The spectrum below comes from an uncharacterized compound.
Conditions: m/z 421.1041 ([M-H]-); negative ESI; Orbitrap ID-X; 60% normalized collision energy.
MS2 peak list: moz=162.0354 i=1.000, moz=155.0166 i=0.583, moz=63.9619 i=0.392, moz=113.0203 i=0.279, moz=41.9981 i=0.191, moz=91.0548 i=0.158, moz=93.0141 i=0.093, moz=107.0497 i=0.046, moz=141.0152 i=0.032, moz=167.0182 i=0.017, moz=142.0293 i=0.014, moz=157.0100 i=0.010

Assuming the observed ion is [M-H]-, M is 421.1041 + 1.0073 = 422.1114 Da.
123 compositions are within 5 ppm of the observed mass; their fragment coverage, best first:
C11H22F3N6O4PS +0.2 ppm, 100%
C12H22ClF3N6O3S -0.2 ppm, 100%
C20H20F2N2O4S +0.5 ppm, 100%
C10H18F4N8O4S +1.4 ppm, 100%
C13H26ClF2N4O3PS -1.4 ppm, 100%
Equal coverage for C20H20F2N2O4S and C10H18F4N8O4S in the MS/MS; the formula we report is C20H20F2N2O4S (+0.5 ppm, RDBE 11).
Sub-formulas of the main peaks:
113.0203 C6H3F2-, loss of C14H16N2O4S
93.0141 C6H2F-, loss of C14H17FN2O4S
91.0548 C7H7-, loss of C13H12F2N2O4S
63.9619 O2S-, loss of C20H19F2N2O2
41.9981 CNO-, loss of C19H19F2NO3S; cyanate
Conclusion: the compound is Cc1ccc(S(=O)(=O)CCCN2C(=O)NC(C)(c3ccc(F)cc3F)C2=O)cc1, formula C20H20F2N2O4S.
